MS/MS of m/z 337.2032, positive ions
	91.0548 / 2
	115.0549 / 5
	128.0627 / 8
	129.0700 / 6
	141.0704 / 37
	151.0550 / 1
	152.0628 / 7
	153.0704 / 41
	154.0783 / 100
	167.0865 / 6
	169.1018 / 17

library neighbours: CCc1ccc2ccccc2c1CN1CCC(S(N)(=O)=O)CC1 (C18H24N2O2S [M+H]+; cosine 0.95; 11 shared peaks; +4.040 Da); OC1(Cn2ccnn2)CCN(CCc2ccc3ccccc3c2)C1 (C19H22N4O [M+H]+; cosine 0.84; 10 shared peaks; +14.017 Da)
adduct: [M+H]+
formula: C20H24N4O
smiles: CCc1ccc2ccccc2c1CN1CCOCC1c1ncnn1C
name: 4-[(2-ethylnaphthalen-1-yl)methyl]-3-(1-methyl-1H-1,2,4-triazol-5-yl)morpholine
instrument: Bruker timsTOF Pro 2
collision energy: 60 eV
ccs: 178.1
